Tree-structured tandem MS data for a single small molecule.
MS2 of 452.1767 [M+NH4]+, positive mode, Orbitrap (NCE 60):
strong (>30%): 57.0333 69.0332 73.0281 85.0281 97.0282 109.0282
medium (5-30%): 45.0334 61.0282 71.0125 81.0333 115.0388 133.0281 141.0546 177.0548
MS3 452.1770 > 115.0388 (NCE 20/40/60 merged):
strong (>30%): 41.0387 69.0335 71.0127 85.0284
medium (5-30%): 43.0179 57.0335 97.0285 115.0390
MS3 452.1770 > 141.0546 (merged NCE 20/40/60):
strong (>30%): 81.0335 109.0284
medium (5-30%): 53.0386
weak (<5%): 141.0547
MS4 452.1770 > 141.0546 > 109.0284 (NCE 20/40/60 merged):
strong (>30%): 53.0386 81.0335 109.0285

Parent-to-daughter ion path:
C18H30NO12+ -(C13H23NO9)-> C5H7O3+
C18H30NO12+ -(C11H21NO9)-> C7H9O3+ -(CH4O)-> C6H5O2+
Deduce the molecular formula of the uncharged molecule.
C18H26O12
Ontology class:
Organooxygen compounds / Carbohydrates and carbohydrate conjugates
Structure, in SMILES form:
COc1cc(OC2OC(COC3OCC(O)C(O)C3O)C(O)C(O)C2O)ccc1O
Q: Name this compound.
2-(4-Hydroxy-3-methoxyphenoxy)-6-[(3,4,5-trihydroxyoxan-2-yl)oxymethyl]oxane-3,4,5-triol
Primary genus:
Atractylodes
